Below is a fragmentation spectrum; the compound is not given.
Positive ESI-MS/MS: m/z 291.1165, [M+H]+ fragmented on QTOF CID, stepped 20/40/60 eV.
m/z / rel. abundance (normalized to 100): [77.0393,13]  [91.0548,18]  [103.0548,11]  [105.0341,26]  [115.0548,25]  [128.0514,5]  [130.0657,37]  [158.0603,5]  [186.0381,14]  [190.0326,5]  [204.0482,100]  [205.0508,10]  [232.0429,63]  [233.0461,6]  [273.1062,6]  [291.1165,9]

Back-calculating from [M+H]+, 291.1165 - 1.0073 yields a neutral mass of 290.1092 Da.
38 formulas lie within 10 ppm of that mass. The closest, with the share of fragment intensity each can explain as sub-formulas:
C15H18N2O2S +1.1 ppm, 90%
C10H19ClN6S +4.1 ppm, 66%
C8H21ClFN4O2P +6.0 ppm, 64%
m/z 186.0381 cannot arise from C10H19ClN6S, but from C15H18N2O2S it is readily C11H8NS+.
The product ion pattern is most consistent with C15H18N2O2S (mass error +1.1 ppm, RDBE 8).
Observed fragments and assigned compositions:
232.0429 C12H10NO2S+, loss of C3H9N
204.0482 C11H10NOS+, loss of C4H9NO
186.0381 C11H8NS+, loss of C4H11NO2
130.0657 C9H8N+, loss of C6H11NO2S
77.0393 C6H5+, loss of C9H14N2O2S; phenyl
Suggested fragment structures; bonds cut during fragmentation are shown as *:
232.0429 *C(=O)CSCc1cc(-c2ccccc2)on1
204.0482 *CSCc1cc(-c2ccccc2)on1
77.0393 *c1ccccc1
Best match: CCCNC(=O)CSCc1cc(-c2ccccc2)on1 [C15H18N2O2S]
